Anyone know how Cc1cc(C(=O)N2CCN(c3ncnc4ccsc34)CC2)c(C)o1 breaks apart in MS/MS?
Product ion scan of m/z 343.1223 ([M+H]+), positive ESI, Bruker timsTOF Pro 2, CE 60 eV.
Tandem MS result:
77.039; 4 <C6H5+> | 81.034; 18 <C5H5O+> | 95.050; 5 <C6H7O+> | 121.065; 6 | 123.044; 100 <C7H7O2+> | 151.033; 13 | 178.043; 5 <C8H8N3S+> | 192.102; 5 <C11H14NO2+>
CCS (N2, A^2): 183.3
